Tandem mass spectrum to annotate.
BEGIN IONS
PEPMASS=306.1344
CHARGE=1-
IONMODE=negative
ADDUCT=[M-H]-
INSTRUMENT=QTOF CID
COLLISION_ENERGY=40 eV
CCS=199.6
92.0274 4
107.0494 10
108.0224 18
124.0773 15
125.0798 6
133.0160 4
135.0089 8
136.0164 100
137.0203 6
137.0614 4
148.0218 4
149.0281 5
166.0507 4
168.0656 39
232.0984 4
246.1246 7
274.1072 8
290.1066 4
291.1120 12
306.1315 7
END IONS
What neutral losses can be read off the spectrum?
CH3 (a methyl radical) to 291.1120
Assigned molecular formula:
C16H21NO5
Putative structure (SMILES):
COc1ccc(C(=O)NC2CCC(C(=O)O)CC2)c(OC)c1
